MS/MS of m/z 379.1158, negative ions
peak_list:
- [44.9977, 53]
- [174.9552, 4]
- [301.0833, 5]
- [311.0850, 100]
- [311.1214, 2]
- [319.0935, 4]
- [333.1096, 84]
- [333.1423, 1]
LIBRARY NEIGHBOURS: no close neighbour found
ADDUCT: [M+HCOO]-
FORMULA: C17H14N6O2
INSTRUMENT: Orbitrap ID-X
COLLISION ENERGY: NCE 20%
